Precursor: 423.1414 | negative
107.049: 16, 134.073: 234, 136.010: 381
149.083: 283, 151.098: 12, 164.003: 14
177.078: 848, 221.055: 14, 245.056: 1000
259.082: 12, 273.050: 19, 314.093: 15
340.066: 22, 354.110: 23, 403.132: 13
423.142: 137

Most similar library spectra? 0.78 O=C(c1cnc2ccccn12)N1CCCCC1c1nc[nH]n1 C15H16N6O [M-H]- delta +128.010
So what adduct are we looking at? [M-H]-
Identify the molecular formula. C21H21FN6OS
Give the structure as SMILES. Cc1nn(Cc2ccc(F)cc2)c2sc(C(=O)N3CCCCC3c3nc[nH]n3)cc12
Instrument: Bruker timsTOF Pro 2
Collision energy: 40 eV
CCS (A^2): 208.0
